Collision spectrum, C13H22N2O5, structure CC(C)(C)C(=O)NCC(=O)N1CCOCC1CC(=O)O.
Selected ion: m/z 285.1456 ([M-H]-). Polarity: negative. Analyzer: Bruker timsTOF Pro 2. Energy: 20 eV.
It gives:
101.0246 8 C4H5O3-
140.0721 11 C7H10NO2-
144.0668 14 C6H10NO3-
183.1140 98 C9H15N2O2-
201.1247 13 C9H17N2O3-
241.1561 59 C12H21N2O3-
285.1458 100 C13H21N2O5-
CCS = 167.9
